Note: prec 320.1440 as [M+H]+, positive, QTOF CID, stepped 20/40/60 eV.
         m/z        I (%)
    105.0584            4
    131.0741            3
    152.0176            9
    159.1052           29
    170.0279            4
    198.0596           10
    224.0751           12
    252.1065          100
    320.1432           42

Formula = C16H21N3O2S
Smiles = CCS(=O)(=O)c1ccc(N2CCC(n3ccnc3)CC2)cc1
